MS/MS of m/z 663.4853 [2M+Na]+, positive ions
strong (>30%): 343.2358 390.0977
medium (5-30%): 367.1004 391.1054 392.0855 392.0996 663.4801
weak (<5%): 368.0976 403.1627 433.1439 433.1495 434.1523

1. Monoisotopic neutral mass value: 320.2464
2. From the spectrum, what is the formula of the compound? C19H32N2O2
3. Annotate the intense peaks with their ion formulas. 343.2358 C19H32N2NaO2+
4. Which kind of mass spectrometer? Bruker timsTOF Pro 2
5. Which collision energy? stepped 20/40/60 eV
6. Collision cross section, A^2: 272.2
